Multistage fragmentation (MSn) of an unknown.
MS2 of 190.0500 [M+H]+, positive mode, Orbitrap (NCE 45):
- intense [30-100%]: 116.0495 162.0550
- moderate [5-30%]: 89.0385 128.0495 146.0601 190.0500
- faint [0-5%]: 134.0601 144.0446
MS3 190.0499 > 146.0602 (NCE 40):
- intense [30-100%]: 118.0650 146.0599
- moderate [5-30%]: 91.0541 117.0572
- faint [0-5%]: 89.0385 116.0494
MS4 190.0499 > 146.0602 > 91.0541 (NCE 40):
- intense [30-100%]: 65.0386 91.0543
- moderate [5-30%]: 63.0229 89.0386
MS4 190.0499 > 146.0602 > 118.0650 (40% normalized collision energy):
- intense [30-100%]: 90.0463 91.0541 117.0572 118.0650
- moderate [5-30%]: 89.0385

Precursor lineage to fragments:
C10H8NO3+ -(CO2)-> C9H8NO+ -(C2HNO)-> C7H7+
C10H8NO3+ -(CO2)-> C9H8NO+ -(CO)-> C8H8N+
Formula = C10H7NO3
Smiles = O=C(O)c1ncc2ccccc2c1O
Name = 4-hydroxyisoquinoline-3-carboxylic acid
